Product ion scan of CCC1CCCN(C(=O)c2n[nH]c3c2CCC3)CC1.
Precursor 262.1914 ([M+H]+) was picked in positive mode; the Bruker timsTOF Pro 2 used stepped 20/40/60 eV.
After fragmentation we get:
mz,intensity
77.039,10
128.144,12
135.056,100
262.192,62
CCS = 162.1
